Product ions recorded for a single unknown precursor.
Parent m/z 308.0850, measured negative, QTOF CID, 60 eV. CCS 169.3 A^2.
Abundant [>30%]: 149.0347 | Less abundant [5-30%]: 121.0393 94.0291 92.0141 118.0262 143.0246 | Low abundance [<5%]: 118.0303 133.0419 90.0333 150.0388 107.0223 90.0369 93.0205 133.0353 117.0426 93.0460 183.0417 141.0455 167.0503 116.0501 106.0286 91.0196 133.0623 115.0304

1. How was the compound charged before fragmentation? [M-H]-
2. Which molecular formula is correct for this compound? C14H13F2N3O3
3. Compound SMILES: Cc1ccc(NC(=O)c2cccc(OCC(F)F)n2)c(O)n1
